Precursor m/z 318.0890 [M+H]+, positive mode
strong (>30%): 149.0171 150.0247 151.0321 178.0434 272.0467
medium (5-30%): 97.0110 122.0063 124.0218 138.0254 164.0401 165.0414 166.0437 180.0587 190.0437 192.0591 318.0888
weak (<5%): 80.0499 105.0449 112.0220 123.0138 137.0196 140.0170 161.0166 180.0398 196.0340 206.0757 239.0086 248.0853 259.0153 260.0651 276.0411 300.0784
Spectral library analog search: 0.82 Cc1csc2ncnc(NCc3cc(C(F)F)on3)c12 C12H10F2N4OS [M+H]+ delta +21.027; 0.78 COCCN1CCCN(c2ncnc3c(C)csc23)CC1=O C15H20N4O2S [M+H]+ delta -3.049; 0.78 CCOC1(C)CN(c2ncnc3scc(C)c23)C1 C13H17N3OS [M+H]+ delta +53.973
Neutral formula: C13H14F3N3OS
Formula, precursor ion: C13H15F3N3OS+
SMILES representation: Cc1csc2ncnc(N3CCCC(O)(C(F)(F)F)C3)c12
Instrument: Bruker timsTOF Pro 2
CE: 60 eV
CCS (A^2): 161.5
